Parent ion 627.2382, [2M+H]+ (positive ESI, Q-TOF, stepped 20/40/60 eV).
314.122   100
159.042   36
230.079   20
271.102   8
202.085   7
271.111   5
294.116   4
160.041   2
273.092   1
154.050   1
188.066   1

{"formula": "C13H14F3N5O", "fragments": "314.122 C13H15F3N5O+; 294.116 C13H14F2N5O+", "groups": "amide; benzene ring; trifluoromethyl", "smiles": "Cc1nnnn1CC(=O)N(C)Cc1cccc(C(F)(F)F)c1", "name": "N-methyl-2-(5-methyl-1H-1,2,3,4-tetrazol-1-yl)-N-{[3-(trifluoromethyl)phenyl]methyl}acetamide"}
